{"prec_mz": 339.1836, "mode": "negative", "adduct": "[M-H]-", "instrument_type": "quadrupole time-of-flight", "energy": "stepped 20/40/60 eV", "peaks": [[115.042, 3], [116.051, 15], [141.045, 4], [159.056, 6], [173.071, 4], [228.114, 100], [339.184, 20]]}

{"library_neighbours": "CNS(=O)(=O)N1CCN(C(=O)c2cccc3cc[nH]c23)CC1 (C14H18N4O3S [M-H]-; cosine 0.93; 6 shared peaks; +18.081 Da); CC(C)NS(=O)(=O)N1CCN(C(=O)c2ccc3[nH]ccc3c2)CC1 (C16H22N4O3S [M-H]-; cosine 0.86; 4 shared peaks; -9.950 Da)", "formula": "C19H24N4O2", "precursor_ion": "C19H23N4O2-", "rdbe": "10", "groups": "amide, tertiary amine, benzene ring, indole, piperazine", "smiles": "O=C(CCN1CCN(C(=O)c2cccc3cc[nH]c23)CC1)NC1CC1"}
